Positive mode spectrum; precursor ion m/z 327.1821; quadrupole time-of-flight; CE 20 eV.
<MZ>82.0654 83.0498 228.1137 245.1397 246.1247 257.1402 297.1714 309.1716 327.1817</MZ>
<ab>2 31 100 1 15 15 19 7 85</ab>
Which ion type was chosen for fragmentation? [M+H]+
Losses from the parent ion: H2O (water) to 309.1716, CH2O (formaldehyde) to 297.1714
What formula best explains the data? C18H22N4O2
Structural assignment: Cc1nc(C(=O)NC2C3COCC32)nn1-c1ccccc1C(C)C
